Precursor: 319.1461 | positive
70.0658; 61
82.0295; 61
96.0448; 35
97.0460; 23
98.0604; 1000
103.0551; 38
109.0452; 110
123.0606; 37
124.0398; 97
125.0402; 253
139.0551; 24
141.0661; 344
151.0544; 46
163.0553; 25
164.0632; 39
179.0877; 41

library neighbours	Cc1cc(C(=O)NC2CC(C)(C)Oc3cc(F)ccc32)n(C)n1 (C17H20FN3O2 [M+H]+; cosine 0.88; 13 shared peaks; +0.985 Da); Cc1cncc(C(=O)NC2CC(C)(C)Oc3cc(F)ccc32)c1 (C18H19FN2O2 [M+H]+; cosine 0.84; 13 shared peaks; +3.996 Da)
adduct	[M+H]+
candidate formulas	C17H19FN2O3 (+2.7 ppm), C15H16F2N6 (-5.1 ppm), C10H22N8S2 (-6.5 ppm), C12H19F5N2O2 (+6.8 ppm), C14H20F6O (-9.5 ppm); 47 CHNOPSFCl formulas within 10 ppm
formula	C17H19FN2O3
precursor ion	C17H20FN2O3+
name	N-(7-fluoro-2,2-dimethyl-3,4-dihydro-2H-1-benzopyran-4-yl)-2,4-dimethyl-1,3-oxazole-5-carboxamide
smiles	Cc1nc(C)c(C(=O)NC2CC(C)(C)Oc3cc(F)ccc32)o1
instrument	Bruker timsTOF Pro 2
collision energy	60 eV
ccs	185.6
